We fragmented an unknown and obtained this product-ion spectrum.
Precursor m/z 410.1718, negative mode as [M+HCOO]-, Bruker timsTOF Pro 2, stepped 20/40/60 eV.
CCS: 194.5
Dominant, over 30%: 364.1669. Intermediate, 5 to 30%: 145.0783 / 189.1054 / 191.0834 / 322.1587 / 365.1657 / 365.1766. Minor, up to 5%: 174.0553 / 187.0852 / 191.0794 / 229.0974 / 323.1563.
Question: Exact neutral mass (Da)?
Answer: 365.1739
Question: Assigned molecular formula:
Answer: C21H23N3O3
Question: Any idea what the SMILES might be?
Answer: CC(=O)Nc1cccc2c1CCN(C(=O)CNC(=O)c1ccccc1C)C2
